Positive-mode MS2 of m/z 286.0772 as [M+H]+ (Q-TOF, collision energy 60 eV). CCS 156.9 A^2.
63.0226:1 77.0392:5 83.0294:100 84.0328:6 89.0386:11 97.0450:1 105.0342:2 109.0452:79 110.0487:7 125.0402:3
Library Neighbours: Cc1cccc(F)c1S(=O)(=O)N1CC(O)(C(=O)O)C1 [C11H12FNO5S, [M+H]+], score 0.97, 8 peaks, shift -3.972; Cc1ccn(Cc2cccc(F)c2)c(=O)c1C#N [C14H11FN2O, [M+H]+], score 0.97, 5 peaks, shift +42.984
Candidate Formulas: C11H18Cl2FNO2 (+0.2 ppm), C10H12FN5O2S (+1.2 ppm), C9H14ClF2N3O3 (+2.6 ppm), C7H11ClF3N7 (-6.1 ppm), C11H21Cl2NOS (-7.6 ppm); 36 CHNOPSFCl formulas within 10 ppm
Formula: C10H12FN5O2S
Rdbe: 7
Smiles: Cc1cccc(F)c1S(=O)(=O)NCc1nnn(C)n1
